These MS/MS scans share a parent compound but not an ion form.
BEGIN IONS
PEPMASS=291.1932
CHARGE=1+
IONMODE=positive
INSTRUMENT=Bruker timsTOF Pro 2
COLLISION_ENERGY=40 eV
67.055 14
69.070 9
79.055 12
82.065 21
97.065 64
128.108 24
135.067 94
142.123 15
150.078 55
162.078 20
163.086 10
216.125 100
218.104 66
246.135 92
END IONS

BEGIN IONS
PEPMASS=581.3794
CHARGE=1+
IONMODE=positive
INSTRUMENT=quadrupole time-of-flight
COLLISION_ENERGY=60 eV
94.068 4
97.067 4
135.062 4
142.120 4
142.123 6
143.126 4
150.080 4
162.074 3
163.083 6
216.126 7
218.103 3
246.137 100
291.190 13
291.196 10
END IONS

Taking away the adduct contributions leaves 290.1859 from 291.1932 as [M+H]+; 290.1861 from 581.3794 as [2M+H]+.
Formula	C14H22N6O
Fragments	from the [2M+H]+ precursor, 291.190 C14H23N6O+, 246.137 C12H16N5O+, 216.126 C11H14N5+, 142.123 C8H16NO+, 97.067 C6H9O+
Smiles	Cc1nnc2ccc(NCC3(N(C)C)CCOCC3)nn12
